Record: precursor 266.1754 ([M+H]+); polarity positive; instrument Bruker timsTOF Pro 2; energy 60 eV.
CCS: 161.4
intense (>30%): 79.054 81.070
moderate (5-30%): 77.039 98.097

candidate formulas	C15H23NO3 (+1.2 ppm), C13H25F2NS (+2.1 ppm), C10H24ClN5O (+4.5 ppm), C9H24N5O2P (+5.1 ppm), C8H20FN7O2 (+7.1 ppm); 8 CHNOPSFCl formulas within 10 ppm
formula	C15H23NO3
precursor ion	C15H24NO3+
fragments	98.097 C6H12N+; 81.070 C6H9+; 79.054 C6H7+; 77.039 C6H5+
smiles	COC(=O)C1(CNC(=O)C2CC=CCC2)CCCC1
